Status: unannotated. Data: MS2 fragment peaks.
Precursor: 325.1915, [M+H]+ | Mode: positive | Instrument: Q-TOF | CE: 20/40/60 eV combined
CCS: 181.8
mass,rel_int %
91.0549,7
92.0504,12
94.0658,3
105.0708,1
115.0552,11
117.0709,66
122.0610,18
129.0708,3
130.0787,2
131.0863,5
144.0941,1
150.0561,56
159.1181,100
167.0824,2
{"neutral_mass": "324.1838", "fragments": "159.1181 C12H15+, 150.0561 C8H8NO2+, 131.0863 C10H11+, 122.0610 C7H8NO+, 117.0709 C9H9+, 115.0552 C9H7+, 92.0504 C6H6N+, 91.0549 C7H7+", "formula": "C20H24N2O2", "smiles": "Cc1cccn(CC(=O)NC2c3ccccc3CCC2(C)C)c1=O"}
